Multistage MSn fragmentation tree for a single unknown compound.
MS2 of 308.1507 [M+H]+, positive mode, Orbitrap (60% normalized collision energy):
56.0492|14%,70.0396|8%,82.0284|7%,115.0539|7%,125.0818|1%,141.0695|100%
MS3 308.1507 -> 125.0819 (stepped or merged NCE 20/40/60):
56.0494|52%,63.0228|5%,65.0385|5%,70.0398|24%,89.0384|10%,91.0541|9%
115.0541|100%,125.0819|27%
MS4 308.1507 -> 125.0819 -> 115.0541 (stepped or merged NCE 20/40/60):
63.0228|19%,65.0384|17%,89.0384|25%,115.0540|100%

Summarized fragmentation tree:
C17H18N5O+ -(C12H9NO)-> C5H9N4+
Question: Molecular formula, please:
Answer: C17H17N5O
Question: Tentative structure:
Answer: O=C(NCc1cccc2ccccc12)N1CC(n2nccn2)C1
